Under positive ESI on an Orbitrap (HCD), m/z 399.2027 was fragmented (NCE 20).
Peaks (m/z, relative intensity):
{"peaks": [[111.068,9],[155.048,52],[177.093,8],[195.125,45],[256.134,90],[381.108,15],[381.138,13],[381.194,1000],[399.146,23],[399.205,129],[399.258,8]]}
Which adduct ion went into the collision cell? [M+H]+. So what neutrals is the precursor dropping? H2O (water) to 381.194. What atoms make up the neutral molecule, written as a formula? C21H26N4O4. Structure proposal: CC(=O)Nc1cnn(C2CCN(C(=O)COc3cccc4c3OC(C)(C)C4)C2)c1.
